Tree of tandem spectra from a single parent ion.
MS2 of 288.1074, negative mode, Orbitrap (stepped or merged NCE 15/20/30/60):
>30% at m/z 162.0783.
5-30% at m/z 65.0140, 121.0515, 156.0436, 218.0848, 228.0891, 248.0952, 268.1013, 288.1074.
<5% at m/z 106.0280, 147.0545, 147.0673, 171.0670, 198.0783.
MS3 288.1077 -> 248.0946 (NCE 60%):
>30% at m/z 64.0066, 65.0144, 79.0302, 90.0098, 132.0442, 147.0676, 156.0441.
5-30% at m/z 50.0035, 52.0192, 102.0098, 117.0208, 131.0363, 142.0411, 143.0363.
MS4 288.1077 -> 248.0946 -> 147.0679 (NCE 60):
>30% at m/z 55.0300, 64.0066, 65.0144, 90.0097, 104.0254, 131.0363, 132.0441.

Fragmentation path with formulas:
C11H13F3N5O- -(F2H2)-> C11H11FN5O- -(C4H4FNO)-> C7H7N4-
1. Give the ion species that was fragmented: [M-H]-
2. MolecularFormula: C11H14F3N5O
3. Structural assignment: Cc1nc(NC(CO)CC(F)(F)F)c2cnn(C)c2n1
